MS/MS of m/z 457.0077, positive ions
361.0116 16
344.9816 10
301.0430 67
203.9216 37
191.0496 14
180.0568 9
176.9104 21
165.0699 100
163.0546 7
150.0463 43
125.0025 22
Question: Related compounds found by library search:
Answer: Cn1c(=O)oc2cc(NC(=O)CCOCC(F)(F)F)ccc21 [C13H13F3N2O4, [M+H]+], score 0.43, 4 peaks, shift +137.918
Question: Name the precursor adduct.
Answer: [M+H]+
Question: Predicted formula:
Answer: C17H15BrClFN4O3
Question: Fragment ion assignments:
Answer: 203.9216 C6H4BrClN+, 180.0568 C8H7FN3O+
Question: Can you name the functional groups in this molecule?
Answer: amide; alcohol; aniline nitrogen; benzene ring; imidazole; aryl fluoride; aryl chloride
Question: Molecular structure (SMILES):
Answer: Cn1cnc2c(F)c(Nc3ccc(Br)cc3Cl)c(C(=O)NOCCO)cc21
Question: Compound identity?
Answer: Selumetinib
Question: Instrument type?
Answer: Orbitrap ID-X
Question: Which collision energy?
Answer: 60% (normalized)
